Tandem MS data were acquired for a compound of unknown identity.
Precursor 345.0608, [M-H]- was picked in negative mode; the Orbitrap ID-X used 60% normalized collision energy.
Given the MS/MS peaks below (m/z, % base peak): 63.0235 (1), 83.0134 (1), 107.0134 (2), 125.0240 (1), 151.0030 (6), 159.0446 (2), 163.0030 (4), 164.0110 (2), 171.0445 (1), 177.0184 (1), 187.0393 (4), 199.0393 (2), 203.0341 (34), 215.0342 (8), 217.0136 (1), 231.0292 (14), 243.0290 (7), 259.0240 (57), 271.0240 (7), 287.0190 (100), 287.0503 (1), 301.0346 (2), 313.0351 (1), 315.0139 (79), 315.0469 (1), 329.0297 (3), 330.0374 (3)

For [M-H]- the neutral molecule weighs 345.0608 + 1.0073 = 346.0681.
Within 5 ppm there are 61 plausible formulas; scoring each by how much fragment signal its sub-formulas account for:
C13H18F4O2S2 -1.0 ppm, 96%
C15H16F2O5S -1.7 ppm, 97%
C17H14O8 -2.3 ppm, 99%
Formula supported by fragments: C17H14O8, -2.3 ppm, RDBE 11.
Subformula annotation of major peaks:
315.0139 C15H7O8-, loss of C2H6
287.0190 C14H7O7-, loss of C3H6O
271.0240 C14H7O6-, loss of C3H6O2
163.0030 C8H3O4-, loss of C9H10O4
151.0030 C7H3O4-, loss of C10H10O4; flavonoid A-ring RDA ion (1,3A-)
Class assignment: Phenylpropanoids and polyketides > Flavonoids
What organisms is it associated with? Pinus halepensis, Pinus brutia
The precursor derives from Syringetin (C17H14O8), SMILES COc1cc(-c2oc3cc(O)cc(O)c3c(=O)c2O)cc(OC)c1O.
